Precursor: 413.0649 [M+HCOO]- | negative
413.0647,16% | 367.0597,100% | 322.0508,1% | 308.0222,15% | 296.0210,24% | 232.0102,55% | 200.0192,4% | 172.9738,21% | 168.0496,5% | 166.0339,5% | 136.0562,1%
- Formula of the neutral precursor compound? C16H17FN2O3S2
- Formula, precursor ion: C17H18FN2O5S2-
- Note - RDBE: 9
- Give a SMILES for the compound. CC(=O)NCCc1ccc(S(=O)(=O)N2CCc3cc(F)ccc32)s1
- Proposed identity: N-(2-{5-[(5-fluoro-2,3-dihydro-1H-indol-1-yl)sulfonyl]thiophen-2-yl}ethyl)acetamide
- Instrument: Bruker timsTOF Pro 2
- CE: 20 eV
- CCS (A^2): 182.5
